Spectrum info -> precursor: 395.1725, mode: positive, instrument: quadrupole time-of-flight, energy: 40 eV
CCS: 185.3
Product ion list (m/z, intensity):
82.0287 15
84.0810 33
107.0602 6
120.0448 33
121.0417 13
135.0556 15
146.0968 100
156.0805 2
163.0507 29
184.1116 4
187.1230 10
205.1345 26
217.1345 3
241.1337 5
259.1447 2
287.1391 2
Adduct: [M+H]+. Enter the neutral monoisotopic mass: 394.1641. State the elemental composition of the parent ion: C21H23N4O4+. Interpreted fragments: 205.1345 C12H17N2O+; 163.0507 C8H7N2O2+; 146.0968 C10H12N+; 120.0448 C7H6NO+; 84.0810 C5H10N+. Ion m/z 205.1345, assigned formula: C12H17N2O+. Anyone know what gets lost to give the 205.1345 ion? C9H6N2O3. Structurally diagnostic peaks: 84.0810 = tetrahydropyridinium (piperidine type). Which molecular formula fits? C21H22N4O4. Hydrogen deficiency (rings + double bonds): 13. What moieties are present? amide, lactam, benzene ring, furan. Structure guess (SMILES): c1(CCC(=O)N(C)C2CCCN(c3ccccc3)C2=O)nc(-c2ccco2)no1. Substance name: 3-[3-(furan-2-yl)-1,2,4-oxadiazol-5-yl]-N-methyl-N-(2-oxo-1-phenylpiperidin-3-yl)propanamide.
